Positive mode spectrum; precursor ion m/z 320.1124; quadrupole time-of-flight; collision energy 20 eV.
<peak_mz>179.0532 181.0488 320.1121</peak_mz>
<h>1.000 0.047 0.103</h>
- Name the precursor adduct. [M+H]+
- Monoisotopic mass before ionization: 319.1042
- Formula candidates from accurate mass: C11H24Cl2FN3S (-0.2 ppm), C17H18FNO2S (+2.8 ppm), C7H16F3N7O2S (+4.1 ppm), C9H22FN3O4S2 (+4.8 ppm), C13H22Cl2F3N (-9.5 ppm); 54 CHNOPSFCl formulas within 10 ppm
- State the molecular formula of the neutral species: C17H18FNO2S
- Connectivity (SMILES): COc1cccc(F)c1NC(=O)c1cc2c(s1)CCC(C)C2
- Structure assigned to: N-(2-fluoro-6-methoxyphenyl)-5-methyl-4,5,6,7-tetrahydro-1-benzothiophene-2-carboxamide
